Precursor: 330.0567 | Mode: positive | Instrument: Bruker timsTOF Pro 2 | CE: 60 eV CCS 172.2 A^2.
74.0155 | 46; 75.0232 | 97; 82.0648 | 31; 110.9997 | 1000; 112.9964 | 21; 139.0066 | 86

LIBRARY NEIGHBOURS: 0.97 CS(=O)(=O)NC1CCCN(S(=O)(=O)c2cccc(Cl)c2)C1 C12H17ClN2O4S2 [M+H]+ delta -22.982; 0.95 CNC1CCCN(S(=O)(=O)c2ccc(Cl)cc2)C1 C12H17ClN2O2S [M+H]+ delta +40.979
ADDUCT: [M+H-H2O]+
NEUTRAL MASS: 347.0594
CANDIDATE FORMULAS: C14H18ClNO5S (+1.6 ppm), C14H14N5O2PS (-1.7 ppm), C9H18FN3O6S2 (-6.1 ppm); 103 CHNOPSFCl formulas within 10 ppm
FORMULA: C14H18ClNO5S
FRAGMENTS: 110.9997 C6H4Cl+; 75.0232 C6H3+; 74.0155 C6H2+
GROUPS: carboxylic acid; sulfonamide; benzene ring; aryl chloride
SMILES: C1COCCC1C(CNS(=O)(=O)c1ccc(Cl)cc1)C(=O)O
